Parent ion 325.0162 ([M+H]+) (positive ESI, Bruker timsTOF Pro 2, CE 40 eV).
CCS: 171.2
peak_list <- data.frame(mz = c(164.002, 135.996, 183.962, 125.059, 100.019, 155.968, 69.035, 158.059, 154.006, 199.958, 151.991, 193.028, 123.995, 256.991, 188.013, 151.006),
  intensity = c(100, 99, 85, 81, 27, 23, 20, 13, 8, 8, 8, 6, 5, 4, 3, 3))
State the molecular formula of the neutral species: C12H9ClN4O3S. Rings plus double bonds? 10. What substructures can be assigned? nitrile; sulfonamide; benzene ring; aryl chloride. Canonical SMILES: c1cc(S(=O)(=O)Nc2noc(C3CC3)n2)c(Cl)cc1C#N.
